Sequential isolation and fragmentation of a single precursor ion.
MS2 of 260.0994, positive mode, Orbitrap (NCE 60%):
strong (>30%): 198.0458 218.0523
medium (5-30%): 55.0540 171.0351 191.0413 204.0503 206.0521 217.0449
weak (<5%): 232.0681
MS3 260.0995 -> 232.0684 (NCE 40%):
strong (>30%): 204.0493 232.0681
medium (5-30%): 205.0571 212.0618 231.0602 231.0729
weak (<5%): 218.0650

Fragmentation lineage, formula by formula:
C14H12F2N3+ -(C2H4)-> C12H8F2N3+
adduct: [M+H]+
formula: C14H11F2N3
smiles: N#Cc1cnc2c(F)cc(F)cc2c1N1CCCC1
